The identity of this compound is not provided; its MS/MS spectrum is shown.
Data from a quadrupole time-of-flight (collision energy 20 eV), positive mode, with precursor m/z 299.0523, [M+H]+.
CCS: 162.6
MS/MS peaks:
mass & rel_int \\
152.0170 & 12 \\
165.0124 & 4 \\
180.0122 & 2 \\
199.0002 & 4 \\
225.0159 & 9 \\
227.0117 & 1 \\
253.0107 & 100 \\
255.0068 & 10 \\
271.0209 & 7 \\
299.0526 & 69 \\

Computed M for [M+H]+: 299.0523 - 1.0073 = 298.0450
Entry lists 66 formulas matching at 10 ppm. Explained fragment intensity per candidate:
C6H13F3N2O6S +1.3 ppm, 84%
C12H14N2O3S2 +1.5 ppm, 92%
C9H10ClF3N4O2 +2.0 ppm, 83%
C11H16ClFO4S +2.8 ppm, 83%
In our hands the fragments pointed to C12H14N2O3S2: +1.5 ppm, RDBE 7.
How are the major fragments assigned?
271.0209 C10H11N2O3S2+, loss of ethylene (C2H4)
253.0107 C10H9N2O2S2+, loss of ethanol (C2H6O)
225.0159 C9H9N2OS2+, loss of C3H6O2 (methyl acetate or propionic acid)
199.0002 C7H7N2OS2+, loss of C5H8O2
165.0124 C7H5N2OS+, loss of C5H10O2S
It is ethyl 2-({3-methyl-4-oxo-3H,4H-thieno[3,2-d]pyrimidin-2-yl}sulfanyl)propanoate, C12H14N2O3S2; SMILES string CCOC(=O)C(C)Sc1nc2ccsc2c(=O)n1C.
